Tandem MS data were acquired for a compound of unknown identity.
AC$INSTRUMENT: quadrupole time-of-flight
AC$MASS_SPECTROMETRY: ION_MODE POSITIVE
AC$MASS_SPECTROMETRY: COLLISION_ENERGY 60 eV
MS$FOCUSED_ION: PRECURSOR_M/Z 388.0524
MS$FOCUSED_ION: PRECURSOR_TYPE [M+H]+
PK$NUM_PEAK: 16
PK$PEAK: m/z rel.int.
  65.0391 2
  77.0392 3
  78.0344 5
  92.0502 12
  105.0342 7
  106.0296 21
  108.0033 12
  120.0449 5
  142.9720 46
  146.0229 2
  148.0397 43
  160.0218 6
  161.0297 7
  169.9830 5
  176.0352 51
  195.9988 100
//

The [M+H]+ assignment implies a neutral mass of 388.0524 - 1.0073 = 387.0451 Da.
We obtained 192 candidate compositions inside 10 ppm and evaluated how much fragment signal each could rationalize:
C11H14ClN9OS2 0.0 ppm, 100%
C10H14N9O2PS2 +0.5 ppm, 100%
C13H11F2N5O5S +0.6 ppm, 100%
C18H14ClN3O3S +1.8 ppm, 100%
Explained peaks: C18H14ClN3O3S ties C11H14ClN9OS2. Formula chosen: C18H14ClN3O3S (+1.8 ppm, RDBE 13).
Which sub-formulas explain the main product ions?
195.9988 C9H7ClNS+, loss of C9H8N2O3
176.0352 C9H6NO3+, loss of C9H9ClN2S
161.0297 C9H7NS+, loss of C9H8ClN2O3
148.0397 C8H6NO2+, loss of C10H9ClN2OS
106.0296 C6H4NO+, loss of C12H11ClN2O2S
105.0342 C7H5O+, loss of C11H10ClN3O2S; benzoyl
92.0502 C6H6N+, loss of C12H9ClN2O3S
The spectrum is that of N-[2-(5-chloro-1,3-benzothiazol-2-yl)ethyl]-3-oxo-3,4-dihydro-2H-1,4-benzoxazine-6-carboxamide, C18H14ClN3O3S, SMILES O=C1COc2ccc(C(=O)NCCc3nc4cc(Cl)ccc4s3)cc2N1.
